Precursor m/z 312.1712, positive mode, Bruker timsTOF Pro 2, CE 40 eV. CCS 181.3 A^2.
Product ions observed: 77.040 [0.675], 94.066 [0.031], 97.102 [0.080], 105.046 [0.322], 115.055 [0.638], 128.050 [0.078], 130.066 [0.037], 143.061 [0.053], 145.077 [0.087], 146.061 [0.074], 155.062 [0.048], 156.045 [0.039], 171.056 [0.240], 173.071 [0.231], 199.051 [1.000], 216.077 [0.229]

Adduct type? [M+H]+
Monoisotopic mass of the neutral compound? 311.1634
Elemental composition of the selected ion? C18H22N3O2+
Can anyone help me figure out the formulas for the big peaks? 199.051 C11H7N2O2+; 171.056 C10H7N2O+; 77.040 C6H5+
Peak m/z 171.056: C10H7N2O+
The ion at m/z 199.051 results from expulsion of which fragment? C7H15N
Are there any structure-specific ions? 77.040 = phenyl
Which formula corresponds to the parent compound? C18H21N3O2
In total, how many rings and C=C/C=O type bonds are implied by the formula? 10
Groups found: amide; benzene ring
Which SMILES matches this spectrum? CC1(C)C(NC(=O)c2ccc(=O)n(-c3ccccc3)n2)C1(C)C
